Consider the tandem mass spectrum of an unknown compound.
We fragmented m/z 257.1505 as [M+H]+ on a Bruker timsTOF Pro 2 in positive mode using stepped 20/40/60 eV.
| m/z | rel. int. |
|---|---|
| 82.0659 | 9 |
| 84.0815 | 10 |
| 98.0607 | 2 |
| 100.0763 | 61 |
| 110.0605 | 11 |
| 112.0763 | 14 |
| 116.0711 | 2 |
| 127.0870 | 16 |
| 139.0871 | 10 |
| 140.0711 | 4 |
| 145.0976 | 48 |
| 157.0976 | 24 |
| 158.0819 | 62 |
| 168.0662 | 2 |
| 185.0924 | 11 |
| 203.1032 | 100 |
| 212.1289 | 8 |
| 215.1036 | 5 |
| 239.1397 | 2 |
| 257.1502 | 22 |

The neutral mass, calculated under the [M+H]+ assumption, is 257.1505 - 1.0073 = 256.1432 Da.
At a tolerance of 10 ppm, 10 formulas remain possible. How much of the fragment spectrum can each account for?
C13H16N6 -1.6 ppm, 0%
C12H20N2O4 +3.6 ppm, 95%
C10H22F2N2OS +4.4 ppm, 62%
C10H17FN6O -6.1 ppm, 28%
C7H21ClN6O2 +6.9 ppm, 4%
Since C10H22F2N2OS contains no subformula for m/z 145.0976, and C12H20N2O4 yields C6H13N2O2+, the latter is preferred.
Fragment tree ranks C12H20N2O4 first (+3.6 ppm, RDBE 4).
Fragment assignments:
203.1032 C8H15N2O4+, loss of C4H6
185.0924 C8H13N2O3+, loss of C4H8O
158.0819 C7H12NO3+, loss of C5H9NO
157.0976 C7H13N2O2+, loss of C5H8O2
145.0976 C6H13N2O2+, loss of C6H8O2
127.0870 C6H11N2O+, loss of C6H10O3
112.0763 C6H10NO+, loss of C6H11NO3
110.0605 C6H8NO+, loss of C6H13NO3
100.0763 C5H10NO+, loss of C7H11NO3
Fragmentation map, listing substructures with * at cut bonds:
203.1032 *OCC(=O)N1CCCC(O)(C(N)=O)C1
185.0924 *CC(=O)N1CCCC(O)(C(N)=O)C1
158.0819 *OCC(=O)N1CCCC(*)(O)C1
157.0976 *C(=O)N1CCCC(*)(C(N)=O)C1
In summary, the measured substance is C1CC1COCC(=O)N1CCCC(O)(C(N)=O)C1, of composition C12H20N2O4.
